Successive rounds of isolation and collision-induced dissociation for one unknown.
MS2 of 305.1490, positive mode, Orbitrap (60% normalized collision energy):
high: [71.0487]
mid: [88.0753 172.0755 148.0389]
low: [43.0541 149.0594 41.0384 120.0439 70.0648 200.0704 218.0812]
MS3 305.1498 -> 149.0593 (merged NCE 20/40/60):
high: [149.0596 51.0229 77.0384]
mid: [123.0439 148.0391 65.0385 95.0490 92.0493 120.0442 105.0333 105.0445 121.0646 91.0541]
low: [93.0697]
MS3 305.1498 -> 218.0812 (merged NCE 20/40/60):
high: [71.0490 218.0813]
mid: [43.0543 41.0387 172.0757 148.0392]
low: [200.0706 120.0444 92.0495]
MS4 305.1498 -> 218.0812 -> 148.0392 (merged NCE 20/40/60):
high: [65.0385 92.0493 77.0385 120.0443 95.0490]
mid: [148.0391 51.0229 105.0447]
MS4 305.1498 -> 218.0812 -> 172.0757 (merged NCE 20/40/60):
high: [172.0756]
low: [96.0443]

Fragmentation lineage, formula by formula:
C16H21N2O4+ -(C4H9NO)-> C12H12NO3+ -(C4H6O)-> C8H6NO2+
C16H21N2O4+ -(C4H9NO)-> C12H12NO3+ -(CH2O2)-> C11H10NO+
Adduct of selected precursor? [M+H]+. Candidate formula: C16H20N2O4. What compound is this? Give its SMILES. O=C(Nc1ccccc1C(=O)N1CCOCC1)C1CCCO1.
